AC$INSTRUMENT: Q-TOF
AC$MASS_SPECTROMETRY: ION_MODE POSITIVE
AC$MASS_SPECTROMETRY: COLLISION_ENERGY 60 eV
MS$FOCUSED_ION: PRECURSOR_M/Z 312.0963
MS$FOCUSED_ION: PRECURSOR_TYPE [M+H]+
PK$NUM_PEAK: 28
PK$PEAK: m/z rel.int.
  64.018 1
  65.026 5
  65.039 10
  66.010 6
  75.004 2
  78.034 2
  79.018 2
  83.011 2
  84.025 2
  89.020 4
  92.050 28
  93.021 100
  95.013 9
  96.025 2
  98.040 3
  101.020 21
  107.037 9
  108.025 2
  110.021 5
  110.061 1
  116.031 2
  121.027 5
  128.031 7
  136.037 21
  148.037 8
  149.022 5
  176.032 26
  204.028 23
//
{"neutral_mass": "311.0882", "formula": "C14H12F3N3O2", "rdbe": "9", "smiles": "Cc1cccc(NC(=O)c2ccc(OCC(F)(F)F)nc2)n1"}
